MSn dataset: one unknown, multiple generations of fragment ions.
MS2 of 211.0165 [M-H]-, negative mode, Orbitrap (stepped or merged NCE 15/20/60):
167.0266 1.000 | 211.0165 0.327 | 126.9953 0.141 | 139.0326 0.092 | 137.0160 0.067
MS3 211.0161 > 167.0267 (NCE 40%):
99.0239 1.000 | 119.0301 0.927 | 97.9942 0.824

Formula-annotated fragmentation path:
C10H8ClO3- -(CO2)-> C9H8ClO-
{"formula": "C10H9ClO3", "smiles": "O=C(O)CC1OCc2cc(Cl)ccc21"}
